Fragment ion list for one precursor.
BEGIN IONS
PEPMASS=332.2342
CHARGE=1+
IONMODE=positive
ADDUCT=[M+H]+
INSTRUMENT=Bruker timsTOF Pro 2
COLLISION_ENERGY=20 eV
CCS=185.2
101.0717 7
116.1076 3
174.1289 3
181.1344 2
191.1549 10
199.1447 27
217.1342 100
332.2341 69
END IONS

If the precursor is [M+H]+, then M = 332.2342 - 1.0073 = 331.2269 Da.
13 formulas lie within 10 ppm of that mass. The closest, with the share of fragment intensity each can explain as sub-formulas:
C17H34NO3P -2.1 ppm, 69%
C19H29N3O2 +2.9 ppm, 100%
C9H27F2N9O2 +4.1 ppm, 93%
C12H26FN9O +7.5 ppm, 98%
Result: C19H29N3O2 (+2.9 ppm, RDBE 7). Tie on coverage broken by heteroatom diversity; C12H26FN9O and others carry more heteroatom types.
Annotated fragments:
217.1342 C13H17N2O+, loss of C6H13NO
199.1447 C10H19N2O2+, loss of C9H11N
191.1549 C12H19N2+, loss of C7H11NO2
174.1289 C12H16N+, loss of C7H14N2O2
116.1076 C6H14NO+, loss of C13H16N2O
101.0717 C4H9N2O+, loss of C15H21NO
Fragments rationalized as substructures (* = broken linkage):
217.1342 *C(=O)NCC(C)N1CCc2ccccc2C1
199.1447 *C(C)CNC(=O)NC(C)C1(CO)CC1
191.1549 *NCC(C)N1CCc2ccccc2C1
174.1289 *CC(C)N1CCc2ccccc2C1
With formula C19H29N3O2, the structure that explains the spectrum is CC(CNC(=O)NC(C)C1(CO)CC1)N1CCc2ccccc2C1.
